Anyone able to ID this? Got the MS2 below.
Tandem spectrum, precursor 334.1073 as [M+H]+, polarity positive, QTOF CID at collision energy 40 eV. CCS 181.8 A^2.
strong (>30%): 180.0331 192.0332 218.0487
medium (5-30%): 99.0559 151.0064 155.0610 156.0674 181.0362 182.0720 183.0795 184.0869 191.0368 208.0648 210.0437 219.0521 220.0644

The [M+H]+ assignment implies a neutral mass of 334.1073 - 1.0073 = 333.1000 Da.
Mass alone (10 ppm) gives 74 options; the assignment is C15H16ClN5O2, error +2.3 ppm, RDBE 10.
Can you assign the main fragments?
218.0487 C11H9ClN3+, loss of C4H8N2O2
192.0332 C9H7ClN3+, loss of C6H10N2O2
191.0368 C10H8ClN2+, loss of C5H9N3O2
180.0331 C8H7ClN3+, loss of C7H10N2O2
99.0559 C4H7N2O+, loss of C11H10ClN3O
Which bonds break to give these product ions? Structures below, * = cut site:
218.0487 *C1CN(c2nc(C)c(C#N)cc2Cl)CC1*
192.0332 *CN(C*)c1nc(C)c(C#N)cc1Cl
99.0559 *Oc1cnn(C)c1
Annotation: Cc1nc(N2CC(O)C(Oc3cnn(C)c3)C2)c(Cl)cc1C#N, C15H16ClN5O2
Mirror-image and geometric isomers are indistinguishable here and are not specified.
